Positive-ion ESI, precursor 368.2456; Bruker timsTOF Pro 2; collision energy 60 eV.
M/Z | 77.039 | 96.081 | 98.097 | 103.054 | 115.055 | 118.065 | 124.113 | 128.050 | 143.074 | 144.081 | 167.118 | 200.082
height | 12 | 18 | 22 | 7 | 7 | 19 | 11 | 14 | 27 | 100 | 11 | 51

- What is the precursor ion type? [M+H]+
- Which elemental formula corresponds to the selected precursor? C21H30N5O+
- Suggest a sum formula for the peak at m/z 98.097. C6H12N+
- Formula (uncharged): C21H29N5O
- Double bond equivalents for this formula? 10
- What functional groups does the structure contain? amide; tertiary amine; benzene ring; pyrrolidine
- Annotation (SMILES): Cc1c(CC(=O)N2CCCC(N3CCCC3)CC2)nnn1-c1ccccc1
